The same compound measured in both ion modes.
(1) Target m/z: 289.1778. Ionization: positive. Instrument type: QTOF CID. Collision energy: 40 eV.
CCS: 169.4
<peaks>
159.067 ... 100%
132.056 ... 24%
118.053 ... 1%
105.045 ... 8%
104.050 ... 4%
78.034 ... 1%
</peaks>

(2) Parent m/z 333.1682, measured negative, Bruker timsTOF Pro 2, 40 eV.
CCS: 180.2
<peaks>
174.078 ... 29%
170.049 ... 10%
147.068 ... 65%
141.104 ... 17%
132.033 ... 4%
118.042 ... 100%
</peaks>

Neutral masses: 288.1705 from 289.1778 as [M+H]+; 288.1700 from 333.1682 as [M+HCOO]-.
What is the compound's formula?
C14H20N6O
Annotated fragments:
from the [M+HCOO]- precursor, 174.078 C8H8N5-, 147.068 C7H7N4-, 141.104 C7H13N2O-, 118.042 C6H4N3-
Give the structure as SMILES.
CC(C)C(C)NC(=O)NCc1cccnc1-n1cncn1
